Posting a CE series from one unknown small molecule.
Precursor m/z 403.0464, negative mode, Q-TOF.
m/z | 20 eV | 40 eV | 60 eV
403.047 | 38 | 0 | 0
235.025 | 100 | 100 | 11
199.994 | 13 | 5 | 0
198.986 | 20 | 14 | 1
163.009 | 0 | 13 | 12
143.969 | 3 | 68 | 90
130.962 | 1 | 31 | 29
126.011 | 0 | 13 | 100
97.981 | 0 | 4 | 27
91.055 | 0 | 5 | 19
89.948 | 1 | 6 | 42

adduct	[M-H]-
formula	C18H17ClN4OS2
smiles	O=C(CSc1nnc(NCCc2ccccc2)s1)Nc1ccccc1Cl
